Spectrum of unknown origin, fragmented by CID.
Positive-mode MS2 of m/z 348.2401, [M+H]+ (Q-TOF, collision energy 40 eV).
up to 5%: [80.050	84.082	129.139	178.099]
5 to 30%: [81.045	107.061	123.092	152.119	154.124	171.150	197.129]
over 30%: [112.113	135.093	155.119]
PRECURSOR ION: C18H30N5O2+
DIAGNOSTIC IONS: 84.082 = tetrahydropyridinium (piperidine type)
FORMULA: C18H29N5O2
RDBE: 7
GROUPS: amide, urea, piperidine, pyrazole
SMILES: CC(=O)N1CCC(CCNC(=O)N2CCCCC2c2cn[nH]c2)CC1
NAME: N-[2-(1-acetylpiperidin-4-yl)ethyl]-2-(1H-pyrazol-4-yl)piperidine-1-carboxamide
